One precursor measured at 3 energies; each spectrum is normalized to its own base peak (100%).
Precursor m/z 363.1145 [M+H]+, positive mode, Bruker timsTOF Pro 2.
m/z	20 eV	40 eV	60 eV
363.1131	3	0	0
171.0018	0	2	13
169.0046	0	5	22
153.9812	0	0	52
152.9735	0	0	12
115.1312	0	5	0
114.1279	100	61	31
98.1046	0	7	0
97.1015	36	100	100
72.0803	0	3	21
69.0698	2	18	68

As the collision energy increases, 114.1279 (C7H16N+) gives way to 97.1015 (C7H13+) as the dominant ion.
1. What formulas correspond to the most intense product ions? 169.0046 C8H6ClO2+; 153.9812 C7H3ClO2+; 152.9735 C7H2ClO2+; 114.1279 C7H16N+; 97.1015 C7H13+; 72.0803 C4H10N+
2. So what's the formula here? C15H23ClN2O4S
3. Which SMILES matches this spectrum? COC(=O)c1cc(Cl)cc(S(=O)(=O)NC(C)(CN)CC(C)C)c1
